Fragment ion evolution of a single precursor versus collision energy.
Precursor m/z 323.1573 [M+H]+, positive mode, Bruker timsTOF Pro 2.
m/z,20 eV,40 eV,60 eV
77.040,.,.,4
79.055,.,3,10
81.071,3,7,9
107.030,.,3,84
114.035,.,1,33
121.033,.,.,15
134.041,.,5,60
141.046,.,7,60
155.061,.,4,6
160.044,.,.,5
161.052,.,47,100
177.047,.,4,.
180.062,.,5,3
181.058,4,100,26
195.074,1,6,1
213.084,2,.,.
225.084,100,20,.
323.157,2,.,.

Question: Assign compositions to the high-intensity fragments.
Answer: 225.084 C11H11F2N2O+, 181.058 C9H7F2N2+, 107.030 C7H4F+
Question: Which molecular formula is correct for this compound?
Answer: C17H20F2N2O2
Question: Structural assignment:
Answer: N#Cc1c(C(F)F)cccc1N1CCOC2(CCOCC2)CC1
